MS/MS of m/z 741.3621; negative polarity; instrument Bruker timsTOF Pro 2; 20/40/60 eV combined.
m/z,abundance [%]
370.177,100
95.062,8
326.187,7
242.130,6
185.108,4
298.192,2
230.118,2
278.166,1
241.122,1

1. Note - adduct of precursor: [2M-H]-
2. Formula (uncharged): C20H25N3O4
3. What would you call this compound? 2-(1-{3-[(3,5-dimethyl-1H-pyrazol-1-yl)methyl]phenyl}-N-(oxan-4-yl)formamido)acetic acid
4. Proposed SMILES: Cc1cc(C)n(Cc2cccc(C(=O)N(CC(=O)O)C3CCOCC3)c2)n1
